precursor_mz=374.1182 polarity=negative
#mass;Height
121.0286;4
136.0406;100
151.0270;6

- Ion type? [M-H]-
- Neutral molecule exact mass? 375.1253
- Write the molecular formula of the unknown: C18H21N3O4S
- Precursor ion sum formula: C18H20N3O4S-
- Suggested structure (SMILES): CN1CCN(S(=O)(=O)Cc2ccc([N+](=O)[O-])cc2)C(c2ccccc2)C1
- Which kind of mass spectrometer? Bruker timsTOF Pro 2
- Collision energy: 40 eV
- Collision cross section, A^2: 186.8
